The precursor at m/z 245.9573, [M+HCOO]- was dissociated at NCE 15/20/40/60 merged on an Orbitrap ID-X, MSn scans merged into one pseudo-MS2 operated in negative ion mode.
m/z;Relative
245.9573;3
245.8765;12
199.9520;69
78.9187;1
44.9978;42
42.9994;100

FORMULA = C5H5BBrNO2
PRECURSOR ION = C6H6BBrNO4-
FRAGMENTS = 199.9520 C5H4BBrNO2-; 42.9994 BO2-
NEUTRAL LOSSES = CH2O2 (formic acid from the adduct) to 199.9520
CLASS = Pyridines and derivatives / Halopyridines
GROUPS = pyridine, aryl bromide
SMILES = OB(O)c1ccc(Br)nc1
